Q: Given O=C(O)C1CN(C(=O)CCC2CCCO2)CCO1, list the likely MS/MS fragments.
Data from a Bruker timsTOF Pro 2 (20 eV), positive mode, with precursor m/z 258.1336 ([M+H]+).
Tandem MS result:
# m/z RA assignment
81.0710 4 C6H9+
85.0291 6 C4H5O2+
86.0609 3 C4H8NO+
109.0655 5 C7H9O+
127.0760 100 C7H11O2+
132.0661 21 C5H10NO3+
240.1239 6 C12H18NO4+
258.1343 62 C12H20NO5+
Collision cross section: 154.5
